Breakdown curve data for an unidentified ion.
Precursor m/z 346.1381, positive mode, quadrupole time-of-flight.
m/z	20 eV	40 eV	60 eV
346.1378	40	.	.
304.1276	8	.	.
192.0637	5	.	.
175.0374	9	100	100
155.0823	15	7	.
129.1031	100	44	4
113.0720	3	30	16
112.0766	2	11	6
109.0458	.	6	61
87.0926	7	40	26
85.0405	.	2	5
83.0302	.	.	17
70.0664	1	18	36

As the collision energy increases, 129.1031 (C6H13N2O+) gives way to 175.0374 (C8H6F3O+) as the dominant ion.
1. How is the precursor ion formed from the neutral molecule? [M+H]+
2. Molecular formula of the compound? C15H18F3N3O3
3. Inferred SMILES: CC(=O)N1CCC(NC(=O)NCc2cccc(OC(F)(F)F)c2)C1
